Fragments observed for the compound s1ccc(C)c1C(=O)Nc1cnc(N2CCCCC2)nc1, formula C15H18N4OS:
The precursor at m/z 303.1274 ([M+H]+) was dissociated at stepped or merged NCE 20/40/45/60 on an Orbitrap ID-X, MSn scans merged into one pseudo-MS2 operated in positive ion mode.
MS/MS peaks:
"m/z","norm. int.","assignment"
"303.128","100","C15H19N4OS+"
"125.005","26","C6H5OS+"
"149.046","15","C6H5N4O+"
"205.108","8","C10H13N4O+"
"247.065","8","C11H11N4OS+"
"53.039","8","C4H5+"
"301.112","5",""
"203.093","5","C10H11N4O+"
"65.013","4",""
"273.081","4","C13H13N4OS+"
"69.070","3","C5H9+"
"137.046","3","C5H5N4O+"
"97.011","2","C5H5S+"
"124.050","2","C5H6N3O+"
"175.061","2","C8H7N4O+"
